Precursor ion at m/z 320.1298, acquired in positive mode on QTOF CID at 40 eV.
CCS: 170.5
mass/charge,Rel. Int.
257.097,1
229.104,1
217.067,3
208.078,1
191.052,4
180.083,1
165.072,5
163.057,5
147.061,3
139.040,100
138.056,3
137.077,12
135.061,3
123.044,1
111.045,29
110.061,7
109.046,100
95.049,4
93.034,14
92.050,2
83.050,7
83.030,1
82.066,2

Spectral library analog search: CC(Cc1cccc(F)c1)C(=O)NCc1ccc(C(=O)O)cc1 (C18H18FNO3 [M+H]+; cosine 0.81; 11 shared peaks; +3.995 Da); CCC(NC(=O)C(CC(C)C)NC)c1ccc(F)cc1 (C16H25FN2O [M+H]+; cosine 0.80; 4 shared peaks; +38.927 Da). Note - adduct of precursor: [M+H]+. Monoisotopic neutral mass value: 319.1220. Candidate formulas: C17H18FNO4 (+1.7 ppm), C12H22ClN5OS (-2.6 ppm), C8H17F4N7S (+7.2 ppm); 45 CHNOPSFCl formulas within 10 ppm. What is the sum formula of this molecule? C17H18FNO4. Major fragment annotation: 137.077 C9H10F+, 109.046 C7H6F+, 93.034 C6H5O+. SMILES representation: Cc1cc(CNC(=O)C(C)Cc2cccc(F)c2)oc1C(=O)O.
